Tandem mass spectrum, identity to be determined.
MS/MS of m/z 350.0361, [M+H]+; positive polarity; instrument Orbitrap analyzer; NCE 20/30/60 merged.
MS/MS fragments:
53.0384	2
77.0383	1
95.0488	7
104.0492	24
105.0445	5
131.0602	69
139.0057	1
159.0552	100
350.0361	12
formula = C15H12ClN3O3S
smiles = O=S(=O)(NCc1nccnc1-c1ccco1)c1ccccc1Cl
